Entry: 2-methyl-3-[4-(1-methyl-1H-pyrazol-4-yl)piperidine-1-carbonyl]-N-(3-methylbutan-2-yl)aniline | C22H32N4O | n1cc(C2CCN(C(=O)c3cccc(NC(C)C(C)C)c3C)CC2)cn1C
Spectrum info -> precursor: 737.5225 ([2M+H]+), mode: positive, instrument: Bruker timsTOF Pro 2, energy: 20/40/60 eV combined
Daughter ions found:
# mass/charge | Rel. Int. | label
134.061 | 0.11 | C8H8NO+
192.114 | 0.04 | C10H14N3O+
204.139 | 0.10 | C13H18NO+
299.188 | 0.42 | C17H23N4O+
369.266 | 1.00 | C22H33N4O+
Collision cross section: 292.8
